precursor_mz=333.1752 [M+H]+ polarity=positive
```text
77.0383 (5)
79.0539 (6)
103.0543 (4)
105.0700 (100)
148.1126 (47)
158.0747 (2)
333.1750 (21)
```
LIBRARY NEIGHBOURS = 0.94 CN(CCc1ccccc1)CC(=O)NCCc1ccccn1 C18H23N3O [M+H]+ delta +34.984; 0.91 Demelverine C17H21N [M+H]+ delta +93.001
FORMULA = C17H24N4OS
FRAGMENTS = 148.1126 C10H14N+; 105.0700 C8H9+; 103.0543 C8H7+; 79.0539 C6H7+; 77.0383 C6H5+
DIAGNOSTIC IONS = 77.0383 = phenyl
SMILES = Cc1cccc(CN(C)CC(=O)Nc2nnc(CC(C)C)s2)c1
INSTRUMENT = Bruker timsTOF Pro 2
COLLISION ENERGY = stepped 20/40/60 eV
CCS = 188.3
